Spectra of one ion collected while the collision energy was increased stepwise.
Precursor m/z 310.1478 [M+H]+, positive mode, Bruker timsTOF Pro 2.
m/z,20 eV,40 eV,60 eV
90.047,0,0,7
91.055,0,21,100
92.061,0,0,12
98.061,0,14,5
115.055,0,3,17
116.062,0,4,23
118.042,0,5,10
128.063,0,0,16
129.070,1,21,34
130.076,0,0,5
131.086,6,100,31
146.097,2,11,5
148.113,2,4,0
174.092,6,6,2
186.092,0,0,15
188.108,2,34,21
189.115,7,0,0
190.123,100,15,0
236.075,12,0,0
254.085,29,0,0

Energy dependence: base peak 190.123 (C12H16NO+) at low CE -> 91.055 (C7H7+) at high CE.
1. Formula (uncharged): C16H23NO3S
2. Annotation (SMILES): CC(C)(C)S(=O)(=O)CC(=O)N1CCCC1c1ccccc1
